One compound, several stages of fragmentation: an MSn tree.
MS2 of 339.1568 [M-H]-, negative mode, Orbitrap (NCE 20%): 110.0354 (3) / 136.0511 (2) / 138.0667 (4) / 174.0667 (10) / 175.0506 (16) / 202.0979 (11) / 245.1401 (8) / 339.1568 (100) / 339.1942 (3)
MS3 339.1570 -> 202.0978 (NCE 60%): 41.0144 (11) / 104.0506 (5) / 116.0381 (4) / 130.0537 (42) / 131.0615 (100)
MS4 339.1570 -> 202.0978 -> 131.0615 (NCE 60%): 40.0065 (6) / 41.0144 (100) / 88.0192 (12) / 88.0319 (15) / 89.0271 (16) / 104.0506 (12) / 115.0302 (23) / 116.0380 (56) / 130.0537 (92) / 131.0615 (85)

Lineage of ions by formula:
C17H19N6O2- -(C6H7N3O)-> C11H12N3O- -(C3H5NO)-> C8H7N2-
{"formula": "C17H20N6O2", "smiles": "c1n[nH]c2c(C(=O)N(CC)CCNC(=O)c3ccn[nH]3)cc(C)cc12"}
